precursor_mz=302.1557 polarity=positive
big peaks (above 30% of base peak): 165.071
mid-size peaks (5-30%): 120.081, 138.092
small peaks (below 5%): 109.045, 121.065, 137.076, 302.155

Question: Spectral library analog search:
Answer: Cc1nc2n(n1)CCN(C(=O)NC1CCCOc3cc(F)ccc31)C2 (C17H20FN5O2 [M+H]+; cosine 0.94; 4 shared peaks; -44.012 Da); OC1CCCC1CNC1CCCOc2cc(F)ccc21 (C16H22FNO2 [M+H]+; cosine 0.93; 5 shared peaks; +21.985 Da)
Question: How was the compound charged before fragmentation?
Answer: [M+H]+
Question: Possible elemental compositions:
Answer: C18H20FNO2 (+2.0 ppm), C10H24FN3O4S (+4.2 ppm), C11H25FNO5P (+9.9 ppm); 25 CHNOPSFCl formulas within 10 ppm
Question: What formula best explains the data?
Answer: C18H20FNO2
Question: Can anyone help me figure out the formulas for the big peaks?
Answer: 165.071 C10H10FO+, 138.092 C8H12NO+, 120.081 C8H10N+
Question: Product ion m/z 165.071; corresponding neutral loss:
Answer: C8H11NO
Question: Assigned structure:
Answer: OCc1ccccc1CNC1CCCOc2cc(F)ccc21
Question: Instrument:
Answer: Bruker timsTOF Pro 2
Question: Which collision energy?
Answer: 20 eV
Question: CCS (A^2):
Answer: 168.1
